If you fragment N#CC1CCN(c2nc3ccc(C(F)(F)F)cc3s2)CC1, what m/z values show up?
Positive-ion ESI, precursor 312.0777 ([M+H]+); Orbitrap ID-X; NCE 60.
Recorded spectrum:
```text
55.054:206 "C4H7+"
67.054:142 "C5H7+"
68.049:116 "C4H6N+"
93.057:98 "C6H7N+"
94.065:211 "C6H8N+"
192.009:85
204.009:161 "C8H5F3NS+"
218.012:168 "C8H5F3N2S+"
219.020:110 "C8H6F3N2S+"
231.020:1000 "C9H6F3N2S+"
243.020:93 "C10H6F3N2S+"
257.035:479 "C11H8F3N2S+"
283.051:88 "C13H10F3N2S+"
285.067:102 "C13H12F3N2S+"
295.051:209 "C14H10F3N2S+"
312.078:527 "C14H13F3N3S+"
```
